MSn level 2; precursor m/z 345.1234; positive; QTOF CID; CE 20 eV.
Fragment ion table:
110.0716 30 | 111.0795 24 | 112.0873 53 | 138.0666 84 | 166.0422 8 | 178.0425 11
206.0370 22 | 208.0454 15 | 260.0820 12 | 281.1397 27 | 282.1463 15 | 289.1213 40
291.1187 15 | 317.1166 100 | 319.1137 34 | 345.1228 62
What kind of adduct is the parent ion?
[M+H]+
Write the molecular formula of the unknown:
C16H17ClN6O
Which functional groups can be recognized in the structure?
amide; benzene ring; pyrazole; aryl chloride
Output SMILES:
CCc1c(C(=O)Nc2cc(C)nn2C)nnn1-c1cccc(Cl)c1
